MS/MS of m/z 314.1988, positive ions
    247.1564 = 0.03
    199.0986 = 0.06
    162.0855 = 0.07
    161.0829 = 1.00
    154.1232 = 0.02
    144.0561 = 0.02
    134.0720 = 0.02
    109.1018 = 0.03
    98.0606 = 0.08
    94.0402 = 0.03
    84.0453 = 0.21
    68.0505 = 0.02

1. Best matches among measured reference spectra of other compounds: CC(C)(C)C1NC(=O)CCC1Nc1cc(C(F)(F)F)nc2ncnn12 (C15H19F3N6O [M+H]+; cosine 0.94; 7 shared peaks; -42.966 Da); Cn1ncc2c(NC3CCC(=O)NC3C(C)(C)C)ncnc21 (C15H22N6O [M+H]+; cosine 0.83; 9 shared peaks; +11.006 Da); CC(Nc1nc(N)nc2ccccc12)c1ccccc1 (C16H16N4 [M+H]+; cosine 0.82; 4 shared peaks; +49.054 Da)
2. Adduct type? [M+H]+
3. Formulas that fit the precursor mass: C14H24FN5O2 (+0.4 ppm), C17H23N5O (+4.0 ppm), C14H27N5OS (-6.7 ppm), C14H29F2NO2S (+9.0 ppm); 15 CHNOPSFCl formulas within 10 ppm
4. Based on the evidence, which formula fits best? C17H23N5O
5. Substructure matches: lactam; nitrile; pyrimidine
6. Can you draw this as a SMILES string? C1(C(C)(C)C)NC(=O)CCC1Nc1cc(C#N)nc(C2CC2)n1
7. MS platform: Bruker timsTOF Pro 2
8. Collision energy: 40 eV
